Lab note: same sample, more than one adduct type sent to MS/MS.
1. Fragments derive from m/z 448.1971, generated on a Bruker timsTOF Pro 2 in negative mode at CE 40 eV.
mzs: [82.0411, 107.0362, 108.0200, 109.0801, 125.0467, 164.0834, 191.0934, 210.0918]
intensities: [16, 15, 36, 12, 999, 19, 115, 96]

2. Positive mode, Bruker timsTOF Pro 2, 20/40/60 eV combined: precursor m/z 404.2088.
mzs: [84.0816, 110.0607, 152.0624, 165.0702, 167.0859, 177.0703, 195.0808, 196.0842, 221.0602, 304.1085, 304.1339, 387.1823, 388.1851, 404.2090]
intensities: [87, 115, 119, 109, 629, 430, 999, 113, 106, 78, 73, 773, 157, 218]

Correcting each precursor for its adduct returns 403.1989 from 448.1971 as [M+HCOO]-, 403.2015 from 404.2088 as [M+H]+.
Candidate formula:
C23H25N5O2
Assign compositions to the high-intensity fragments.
from the [M+HCOO]- precursor, 210.0918 C14H12NO-; 191.0934 C9H11N4O-; 125.0467 C4H5N4O-; 108.0200 C4H2N3O-
SMILES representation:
NC(=O)c1ncn(C2CCN(C(=O)C3CC3c3ccc4ccccc4c3)CC2)c1N
